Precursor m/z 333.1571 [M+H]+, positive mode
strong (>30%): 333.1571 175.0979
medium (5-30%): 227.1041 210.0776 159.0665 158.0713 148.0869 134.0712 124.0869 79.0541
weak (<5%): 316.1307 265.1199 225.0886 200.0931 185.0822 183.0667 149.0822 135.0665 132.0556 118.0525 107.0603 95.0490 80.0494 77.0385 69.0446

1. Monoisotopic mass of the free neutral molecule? 332.1498
2. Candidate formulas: C17H16N8 (+0.1 ppm), C14H25FN4S2 (-1.9 ppm), C10H22F2N4O6 (-2.8 ppm), C8H22ClFN8O3 (+3.3 ppm), C15H28Cl2F2O (+3.9 ppm); 25 CHNOPSFCl formulas within 5 ppm
3. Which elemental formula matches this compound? C17H16N8
4. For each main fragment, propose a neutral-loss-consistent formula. 227.1041 C11H11N6+; 210.0776 C11H8N5+; 185.0822 C10H9N4+; 134.0712 C7H8N3+; 132.0556 C7H6N3+; 124.0869 C6H10N3+
5. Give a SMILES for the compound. c1cc(Nc2cc(C3CC3)[nH]n2)nc(Nc2ccc3nc[nH]c3c2)n1
6. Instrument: Orbitrap ID-X
7. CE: merged NCE 20/60
